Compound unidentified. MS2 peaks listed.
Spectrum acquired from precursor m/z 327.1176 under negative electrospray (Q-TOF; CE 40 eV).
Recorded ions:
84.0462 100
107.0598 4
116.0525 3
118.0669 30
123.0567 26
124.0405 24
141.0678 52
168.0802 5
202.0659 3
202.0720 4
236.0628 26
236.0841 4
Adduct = [M-H]-
Neutral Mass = 328.1245
Precursor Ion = C18H19N2O2S-
Formula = C18H20N2O2S
Rdbe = 10
Smiles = O=C(CNC(=O)C1CC1)NC(Cc1ccccc1)c1cccs1
Name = 2-(cyclopropylformamido)-N-[2-phenyl-1-(thiophen-2-yl)ethyl]acetamide
